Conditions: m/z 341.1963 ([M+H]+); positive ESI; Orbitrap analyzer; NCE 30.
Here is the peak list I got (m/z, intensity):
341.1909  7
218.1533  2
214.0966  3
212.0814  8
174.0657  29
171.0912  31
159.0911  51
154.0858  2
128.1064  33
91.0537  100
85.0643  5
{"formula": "C19H24N4O2", "smiles": "O=C(NCc1cnn(Cc2ccccc2)c1)N1CCOCC2(CC2)C1"}
